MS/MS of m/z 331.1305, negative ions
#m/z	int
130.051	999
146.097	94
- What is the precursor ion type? [M-H]-
- Formula: C17H20N2O5
- Product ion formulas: 146.097 C10H12N-; 130.051 C5H8NO3-
- Please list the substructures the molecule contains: carboxylic acid, amide, lactam, benzene ring, morpholine
- Which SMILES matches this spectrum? N1(C(=O)C2CCN(c3ccc(C)cc3)C2=O)CCOC(C(=O)O)C1
- Compound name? 4-[1-(4-methylphenyl)-2-oxopyrrolidine-3-carbonyl]morpholine-2-carboxylic acid
- MS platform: Bruker timsTOF Pro 2
- Energy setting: 60 eV
- CCS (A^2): 193.7
